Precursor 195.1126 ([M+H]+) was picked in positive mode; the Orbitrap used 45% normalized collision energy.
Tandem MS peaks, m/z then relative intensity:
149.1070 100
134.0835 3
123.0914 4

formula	C10H14N2O2
fragments	149.1070 C9H13N2+, 123.0914 C7H11N2+
smiles	CC1CCCn2c(CC(=O)O)cnc21
